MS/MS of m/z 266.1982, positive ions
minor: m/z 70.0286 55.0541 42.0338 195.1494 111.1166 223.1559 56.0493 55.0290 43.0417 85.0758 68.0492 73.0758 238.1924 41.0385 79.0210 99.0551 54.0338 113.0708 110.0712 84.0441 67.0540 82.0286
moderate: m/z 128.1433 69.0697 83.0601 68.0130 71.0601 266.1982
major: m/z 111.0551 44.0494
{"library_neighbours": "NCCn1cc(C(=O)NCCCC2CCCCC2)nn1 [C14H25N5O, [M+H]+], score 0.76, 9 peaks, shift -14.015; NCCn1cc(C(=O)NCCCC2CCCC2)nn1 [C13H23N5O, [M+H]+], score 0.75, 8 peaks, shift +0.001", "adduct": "[M+H]+", "formula": "C13H23N5O", "smiles": "NCCn1cc(C(=O)NCCC2CCCCC2)nn1", "name": "1-(2-aminoethyl)-N-(2-cyclohexylethyl)-1H-1,2,3-triazole-4-carboxamide", "instrument": "Orbitrap ID-X, MSn scans merged into one pseudo-MS2", "collision_energy": "merged NCE 20/30/40/60"}
